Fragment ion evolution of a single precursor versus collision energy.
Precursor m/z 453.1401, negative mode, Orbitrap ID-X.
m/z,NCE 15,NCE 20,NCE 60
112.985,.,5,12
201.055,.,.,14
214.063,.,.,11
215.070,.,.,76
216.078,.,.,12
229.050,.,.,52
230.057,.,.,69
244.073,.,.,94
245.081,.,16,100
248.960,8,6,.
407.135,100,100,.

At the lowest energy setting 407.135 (C20H23O9-) is the base peak; at the highest, 245.081 (C14H13O4-) is.
1. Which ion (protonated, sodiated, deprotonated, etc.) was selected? [M+HCOO]-
2. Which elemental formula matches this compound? C20H24O9
3. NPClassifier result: Polyketides / Naphthalenes
4. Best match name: Tinnevellin glucoside
5. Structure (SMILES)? COc1cc(OC2OC(CO)C(O)C(O)C2O)cc2cc(C)c(C(C)=O)c(O)c12
6. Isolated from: Senna alexandrina
